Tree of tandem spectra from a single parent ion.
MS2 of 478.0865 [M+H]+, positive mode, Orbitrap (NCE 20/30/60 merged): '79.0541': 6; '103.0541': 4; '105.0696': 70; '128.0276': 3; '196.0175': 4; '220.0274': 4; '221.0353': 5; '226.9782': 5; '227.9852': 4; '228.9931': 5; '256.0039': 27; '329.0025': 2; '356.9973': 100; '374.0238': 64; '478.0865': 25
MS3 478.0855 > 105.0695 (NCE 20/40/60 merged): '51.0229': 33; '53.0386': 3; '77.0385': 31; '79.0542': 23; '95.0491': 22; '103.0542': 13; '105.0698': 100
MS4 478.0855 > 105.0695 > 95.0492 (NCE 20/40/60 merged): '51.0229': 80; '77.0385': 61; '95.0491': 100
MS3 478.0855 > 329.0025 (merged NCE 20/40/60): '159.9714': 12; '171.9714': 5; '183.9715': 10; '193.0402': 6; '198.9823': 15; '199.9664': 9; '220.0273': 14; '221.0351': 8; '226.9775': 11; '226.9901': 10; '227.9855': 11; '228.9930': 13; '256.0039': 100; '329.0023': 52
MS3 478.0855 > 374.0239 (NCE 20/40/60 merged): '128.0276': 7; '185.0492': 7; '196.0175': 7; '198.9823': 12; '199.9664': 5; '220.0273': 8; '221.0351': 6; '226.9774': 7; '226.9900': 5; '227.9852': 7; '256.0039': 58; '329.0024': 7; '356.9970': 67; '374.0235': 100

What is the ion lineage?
C21H22Cl2N5O2S+ -(C13H13Cl2N5O2S)-> C8H9+
C21H22Cl2N5O2S+ -(C9H11NO)-> C12H11Cl2N4OS+
C21H22Cl2N5O2S+ -(C8H8)-> C13H14Cl2N5O2S+
Q: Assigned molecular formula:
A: C21H21Cl2N5O2S
Q: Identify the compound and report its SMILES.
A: CC(NC(=O)CSc1nnc(CC(=O)Nc2ccc(Cl)c(Cl)c2)n1C)c1ccccc1
